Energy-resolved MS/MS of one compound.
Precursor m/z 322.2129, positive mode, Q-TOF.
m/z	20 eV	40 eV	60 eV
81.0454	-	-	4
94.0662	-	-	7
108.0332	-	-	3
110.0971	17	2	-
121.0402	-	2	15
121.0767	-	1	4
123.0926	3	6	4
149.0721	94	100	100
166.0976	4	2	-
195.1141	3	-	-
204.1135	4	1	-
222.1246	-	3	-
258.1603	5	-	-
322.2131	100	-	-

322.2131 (C17H28N3O3+) rules the low-energy spectrum, and 149.0721 (C8H9N2O+) rules the high-energy one.
{"adduct": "[M+H]+", "fragments": "149.0721 C8H9N2O+, 121.0402 C6H5N2O+, 110.0971 C7H12N+", "formula": "C17H27N3O3", "smiles": "CCOC1CC(O)(CNC(=O)c2cnn3c2CCCC3)C1(C)C"}
